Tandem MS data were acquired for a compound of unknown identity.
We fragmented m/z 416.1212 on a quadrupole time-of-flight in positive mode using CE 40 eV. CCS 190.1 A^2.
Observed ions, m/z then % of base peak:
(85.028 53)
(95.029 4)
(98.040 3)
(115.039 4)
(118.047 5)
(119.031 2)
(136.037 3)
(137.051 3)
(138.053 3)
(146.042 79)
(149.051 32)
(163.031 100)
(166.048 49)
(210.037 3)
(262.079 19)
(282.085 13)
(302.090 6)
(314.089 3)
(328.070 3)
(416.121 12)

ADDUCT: [M+H]+
FORMULA: C18H17F4N3O4
NAME: (3-{3-[3-(3-fluorophenyl)-1,2,4-oxadiazol-5-yl]-3-(trifluoromethyl)pyrrolidine-1-carbonyl}oxetan-3-yl)methanol
SMILES: O=C(N1CCC(c2nc(-c3cccc(F)c3)no2)(C(F)(F)F)C1)C1(CO)COC1
